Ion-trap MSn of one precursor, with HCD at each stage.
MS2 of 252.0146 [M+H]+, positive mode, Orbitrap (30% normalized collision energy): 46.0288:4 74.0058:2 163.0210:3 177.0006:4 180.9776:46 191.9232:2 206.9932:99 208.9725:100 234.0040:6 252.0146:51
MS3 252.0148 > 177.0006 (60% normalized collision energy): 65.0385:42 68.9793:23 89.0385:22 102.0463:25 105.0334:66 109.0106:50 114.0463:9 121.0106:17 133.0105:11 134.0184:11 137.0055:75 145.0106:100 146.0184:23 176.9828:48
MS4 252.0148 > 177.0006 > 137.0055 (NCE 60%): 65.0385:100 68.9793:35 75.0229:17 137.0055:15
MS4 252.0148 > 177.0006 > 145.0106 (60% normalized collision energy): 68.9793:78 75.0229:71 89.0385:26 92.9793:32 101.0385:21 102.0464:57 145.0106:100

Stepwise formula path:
C11H10NO2S2+ -(C2H5NS)-> C9H5O2S+ -(C2O)-> C7H5OS+
C11H10NO2S2+ -(C2H5NS)-> C9H5O2S+ -(O2)-> C9H5S+
Q: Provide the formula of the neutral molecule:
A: C11H9NO2S2
Q: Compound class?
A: Benzothiophenes / 1-benzothiophenes
Q: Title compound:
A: kb NB 142-70
Q: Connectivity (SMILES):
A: O=C1NCCSc2c1sc1ccc(O)cc21
